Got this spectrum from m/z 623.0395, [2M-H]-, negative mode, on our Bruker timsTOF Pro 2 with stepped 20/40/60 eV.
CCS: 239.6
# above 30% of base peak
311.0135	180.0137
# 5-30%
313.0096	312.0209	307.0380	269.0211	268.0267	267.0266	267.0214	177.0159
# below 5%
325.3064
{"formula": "C12H12N2O4S2", "smiles": "COc1csc(C(=O)NCCc2nc(C(=O)O)cs2)c1", "name": "2-{2-[(4-methoxythiophen-2-yl)formamido]ethyl}-1,3-thiazole-4-carboxylic acid"}
